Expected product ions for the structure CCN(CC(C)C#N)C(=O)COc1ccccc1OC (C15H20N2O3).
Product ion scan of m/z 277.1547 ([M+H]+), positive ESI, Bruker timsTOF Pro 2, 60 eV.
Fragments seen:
abundant, above 30% of base peak | 77.040; 81.035; 109.029; 121.029; 122.037
less abundant, 5-30% | 92.026; 94.042
low abundance, below 5% | 79.055; 100.076; 109.065; 124.052
Collision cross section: 162.8
